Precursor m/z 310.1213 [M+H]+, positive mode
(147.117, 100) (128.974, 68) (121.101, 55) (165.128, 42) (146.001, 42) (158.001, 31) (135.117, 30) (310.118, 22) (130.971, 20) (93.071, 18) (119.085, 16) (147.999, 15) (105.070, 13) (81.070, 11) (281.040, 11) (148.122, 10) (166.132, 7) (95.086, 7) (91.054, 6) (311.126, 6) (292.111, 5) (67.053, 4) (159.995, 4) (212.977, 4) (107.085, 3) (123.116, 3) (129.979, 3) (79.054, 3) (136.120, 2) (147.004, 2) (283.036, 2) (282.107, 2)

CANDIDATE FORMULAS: C17H15F4N (-0.1 ppm), C16H20ClNO3 (+2.8 ppm), C12H13F2N7O (-3.0 ppm), C11H21Cl2N5O (+5.5 ppm), C13H24ClNO3S (-8.1 ppm); 38 CHNOPSFCl formulas within 10 ppm
FORMULA: C16H20ClNO3
FRAGMENTS: 165.128 C11H17O+; 147.117 C11H15+; 146.001 C5H5ClNO2+; 128.974 C5H2ClO2+; 121.101 C9H13+
SMILES: O=C(c1ccoc1Cl)N1CC2(CCC2)C1C1CCOCC1
INSTRUMENT: Bruker timsTOF Pro 2
COLLISION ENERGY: 20 eV
CCS: 169.6
